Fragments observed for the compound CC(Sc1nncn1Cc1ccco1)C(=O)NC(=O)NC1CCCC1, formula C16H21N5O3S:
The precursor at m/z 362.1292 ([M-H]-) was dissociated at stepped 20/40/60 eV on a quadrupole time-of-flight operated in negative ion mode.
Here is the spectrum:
83.0365 43
96.0463 335 C5H6NO-
98.9904 432
99.9982 615 C2H2N3S-
102.0024 156 C3H4NOS-
109.0156 59
121.0405 52 C6H5N2O-
126.0129 28 C4H4N3S-
148.0518 275 C7H6N3O-
154.0081 475 C5H4N3OS-
171.0346 999 C5H7N4OS-
180.0240 799 C7H6N3OS-
206.0380 21 C9H8N3OS-
234.0352 272 C10H8N3O2S-
251.0612 598 C10H11N4O2S-
362.1298 44 C16H20N5O3S-
Ion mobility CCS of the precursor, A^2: 188.8
